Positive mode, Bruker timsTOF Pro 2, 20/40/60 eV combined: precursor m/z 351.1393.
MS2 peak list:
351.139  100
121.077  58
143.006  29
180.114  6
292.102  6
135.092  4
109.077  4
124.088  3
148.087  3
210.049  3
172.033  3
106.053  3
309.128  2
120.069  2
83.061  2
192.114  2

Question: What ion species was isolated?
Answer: [M+H]+
Question: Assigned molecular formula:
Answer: C17H20ClFN4O
Question: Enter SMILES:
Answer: c1(CN2CC(NC(C)=O)C(c3nccn3C)C2)cc(F)ccc1Cl
